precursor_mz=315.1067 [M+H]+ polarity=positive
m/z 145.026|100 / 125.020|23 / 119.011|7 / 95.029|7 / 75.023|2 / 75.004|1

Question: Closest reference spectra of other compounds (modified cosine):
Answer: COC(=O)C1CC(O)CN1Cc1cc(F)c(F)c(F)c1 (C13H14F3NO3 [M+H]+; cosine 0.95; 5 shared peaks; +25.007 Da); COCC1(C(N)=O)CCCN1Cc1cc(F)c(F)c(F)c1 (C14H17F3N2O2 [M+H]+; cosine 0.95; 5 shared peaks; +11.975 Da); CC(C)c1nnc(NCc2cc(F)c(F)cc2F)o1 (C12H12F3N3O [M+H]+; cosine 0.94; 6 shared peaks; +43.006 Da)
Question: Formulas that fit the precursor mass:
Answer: C9H19ClN4O6 (+0.4 ppm), C13H13F3N4O2 (+1.2 ppm), C11H18F3N2O3P (-4.1 ppm), C10H22N2O5S2 (+7.7 ppm); 55 CHNOPSFCl formulas within 10 ppm
Question: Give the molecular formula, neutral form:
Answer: C13H13F3N4O2
Question: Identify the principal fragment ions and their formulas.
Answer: 145.026 C7H4F3+, 125.020 C7H3F2+, 95.029 C6H4F+
Question: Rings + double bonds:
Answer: 8
Question: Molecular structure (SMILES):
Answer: c1c(CN(C)C(=O)NCc2nc(C)no2)cc(F)c(F)c1F
Question: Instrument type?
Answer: Bruker timsTOF Pro 2
Question: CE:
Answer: 60 eV
Question: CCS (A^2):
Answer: 168.2
